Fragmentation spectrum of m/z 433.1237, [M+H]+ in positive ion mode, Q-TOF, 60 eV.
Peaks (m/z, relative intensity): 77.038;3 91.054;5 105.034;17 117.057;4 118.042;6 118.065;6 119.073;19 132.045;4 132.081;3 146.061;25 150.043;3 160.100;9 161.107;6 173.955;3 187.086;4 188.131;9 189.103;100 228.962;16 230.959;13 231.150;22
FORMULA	C20H25BrN4O2
SMILES	CC(C)N1CCN(c2ccc(C(=O)Nc3cn(C)cc(Br)c3=O)cc2)CC1
